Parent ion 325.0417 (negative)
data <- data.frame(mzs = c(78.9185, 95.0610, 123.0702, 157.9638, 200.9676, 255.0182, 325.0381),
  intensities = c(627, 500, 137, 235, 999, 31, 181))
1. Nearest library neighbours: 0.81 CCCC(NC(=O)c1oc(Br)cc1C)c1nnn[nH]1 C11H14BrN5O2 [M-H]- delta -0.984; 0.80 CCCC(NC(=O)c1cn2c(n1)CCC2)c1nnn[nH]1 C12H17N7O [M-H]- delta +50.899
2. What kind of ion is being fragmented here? [M-H]-
3. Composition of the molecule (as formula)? C11H15BrN6O
4. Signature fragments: 78.9185 = bromide
5. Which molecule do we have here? 4-bromo-1-methyl-N-[1-(1H-1,2,3,4-tetrazol-5-yl)butyl]-1H-pyrrole-2-carboxamide
6. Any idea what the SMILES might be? CCCC(NC(=O)c1cc(Br)cn1C)c1nnn[nH]1
7. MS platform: Bruker timsTOF Pro 2
8. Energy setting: 40 eV
9. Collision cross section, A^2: 173.4
